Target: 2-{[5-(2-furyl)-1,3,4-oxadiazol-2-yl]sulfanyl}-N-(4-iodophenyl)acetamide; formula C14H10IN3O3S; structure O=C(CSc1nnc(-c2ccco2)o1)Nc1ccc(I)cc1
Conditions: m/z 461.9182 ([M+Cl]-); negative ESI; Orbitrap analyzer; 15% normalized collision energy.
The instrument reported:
(166.9914,7) (C6H3N2O2S-);
(351.9583,31);
(425.9412,100) (C14H9IN3O3S-)
